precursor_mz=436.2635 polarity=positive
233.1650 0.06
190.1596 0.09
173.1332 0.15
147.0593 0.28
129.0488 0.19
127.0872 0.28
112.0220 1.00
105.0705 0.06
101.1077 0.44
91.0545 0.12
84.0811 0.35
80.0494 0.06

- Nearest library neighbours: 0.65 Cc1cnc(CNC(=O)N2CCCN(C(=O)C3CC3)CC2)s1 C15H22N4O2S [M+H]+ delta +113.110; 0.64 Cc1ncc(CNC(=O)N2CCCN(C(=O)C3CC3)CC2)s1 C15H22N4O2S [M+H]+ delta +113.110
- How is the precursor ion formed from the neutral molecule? [M+H]+
- What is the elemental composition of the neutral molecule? C23H37N3O3S
- Which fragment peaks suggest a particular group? 84.0811 = tetrahydropyridinium (piperidine type)
- Please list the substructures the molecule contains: sulfonamide; urea; benzene ring; piperidine
- Identify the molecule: 3-[1-(2-methylpropane-2-sulfonyl)piperidin-4-yl]-1-[(1-phenylcyclohexyl)methyl]urea
- Structure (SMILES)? O=S(=O)(N1CCC(NC(=O)NCC2(c3ccccc3)CCCCC2)CC1)C(C)(C)C
- MS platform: Bruker timsTOF Pro 2
- Energy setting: 40 eV
- Collision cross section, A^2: 198.5
